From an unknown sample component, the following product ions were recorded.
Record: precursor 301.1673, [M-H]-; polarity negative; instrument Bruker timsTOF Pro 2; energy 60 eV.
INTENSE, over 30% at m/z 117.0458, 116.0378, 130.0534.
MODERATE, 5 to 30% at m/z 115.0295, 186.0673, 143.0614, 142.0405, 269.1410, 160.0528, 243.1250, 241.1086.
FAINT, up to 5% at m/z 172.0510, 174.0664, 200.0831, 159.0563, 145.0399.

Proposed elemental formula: C16H22N4O2. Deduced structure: CC(CO)N1CCCN(C(=O)c2cccc3[nH]cnc23)CC1.
